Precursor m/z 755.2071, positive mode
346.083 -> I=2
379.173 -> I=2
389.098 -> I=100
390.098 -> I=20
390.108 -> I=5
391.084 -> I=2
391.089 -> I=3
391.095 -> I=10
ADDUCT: [2M+Na]+
FORMULA: C17H22N2O3S2
INSTRUMENT: Bruker timsTOF Pro 2
COLLISION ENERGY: stepped 20/40/60 eV
CCS: 267.0
